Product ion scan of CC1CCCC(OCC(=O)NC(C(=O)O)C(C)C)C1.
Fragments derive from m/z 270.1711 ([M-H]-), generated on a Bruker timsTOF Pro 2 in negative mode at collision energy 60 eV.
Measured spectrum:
{"mz": [95.0498, 109.0654, 111.0811, 116.0726],
 "RelativeIntensity": [22, 100, 72, 36],
 "annotation": ["C6H7O-", "C7H9O-", "C7H11O-", "C5H10NO2-"]}
